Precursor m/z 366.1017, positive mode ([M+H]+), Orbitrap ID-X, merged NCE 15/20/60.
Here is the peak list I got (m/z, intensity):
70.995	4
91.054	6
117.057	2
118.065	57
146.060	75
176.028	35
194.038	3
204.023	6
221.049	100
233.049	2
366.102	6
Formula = C18H15N5O2S
Smiles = O=C(Cc1csc(-c2ncccn2)n1)NCc1ccc2c(c1)CC(=O)N2
